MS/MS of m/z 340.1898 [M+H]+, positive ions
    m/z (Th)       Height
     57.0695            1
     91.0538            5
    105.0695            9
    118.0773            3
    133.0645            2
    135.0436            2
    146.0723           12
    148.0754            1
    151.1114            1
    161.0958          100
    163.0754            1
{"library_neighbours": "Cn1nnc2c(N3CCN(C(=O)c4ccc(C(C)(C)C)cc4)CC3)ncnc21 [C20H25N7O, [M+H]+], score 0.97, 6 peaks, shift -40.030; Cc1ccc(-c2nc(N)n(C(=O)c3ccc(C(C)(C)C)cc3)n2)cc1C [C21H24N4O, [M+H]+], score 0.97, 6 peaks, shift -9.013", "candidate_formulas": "C16H25F4NO2 (+1.1 ppm), C16H34ClNS2 (+1.2 ppm), C21H25NO3 (-2.7 ppm), C13H27ClFN5O2 (-3.6 ppm), C14H25N7OS (-4.7 ppm); 16 CHNOPSFCl formulas within 5 ppm", "formula": "C21H25NO3", "precursor_ion": "C21H26NO3+", "fragments": "161.0958 C11H13O+; 146.0723 C10H10O+; 118.0773 C9H10+; 105.0695 C8H9+; 91.0538 C7H7+", "groups": "amide, benzene ring", "smiles": "CCCc1cc2c(cc1NC(=O)c1ccc(C(C)(C)C)cc1)OCO2", "instrument": "Orbitrap ID-X", "collision_energy": "60% (normalized)"}
